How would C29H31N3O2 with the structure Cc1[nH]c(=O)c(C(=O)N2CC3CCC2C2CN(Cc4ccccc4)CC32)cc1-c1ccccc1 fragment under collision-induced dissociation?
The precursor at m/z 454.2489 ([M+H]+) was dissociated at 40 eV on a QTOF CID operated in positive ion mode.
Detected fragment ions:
+++ above 30% of base peak: m/z 91.055 [C7H7+], 212.071 [C13H10NO2+], 243.186 [C16H23N2+], 454.251 [C29H32N3O2+]
++ 5-30%: m/z 134.097 [C9H12N+], 136.113 [C9H14N+], 151.124 [C9H15N2+], 179.119 [C10H15N2O+], 226.160 [C16H20N+], 276.139, 302.119 [C20H16NO2+], 362.188 [C22H24N3O2+]
